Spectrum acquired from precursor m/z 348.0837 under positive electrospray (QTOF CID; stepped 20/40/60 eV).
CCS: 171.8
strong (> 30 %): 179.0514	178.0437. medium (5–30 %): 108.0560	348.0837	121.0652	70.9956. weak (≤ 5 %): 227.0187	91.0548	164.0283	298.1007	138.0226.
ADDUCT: [M+H]+
CANDIDATE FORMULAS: C16H17N3O2S2 (+0.6 ppm), C18H12F3NO3 (-1.5 ppm), C11H17F3NO6P (+5.4 ppm), C9H17F3N5O2PS (-8.2 ppm); 97 CHNOPSFCl formulas within 10 ppm
FORMULA: C16H17N3O2S2
RDBE: 10
GROUPS: methoxy, benzene ring, pyrazole, thiazole
SMILES: COc1cccc(CS(=O)Cc2csc(-c3cnn(C)c3)n2)c1
NAME: 4-{[(3-methoxyphenyl)methanesulfinyl]methyl}-2-(1-methyl-1H-pyrazol-4-yl)-1,3-thiazole
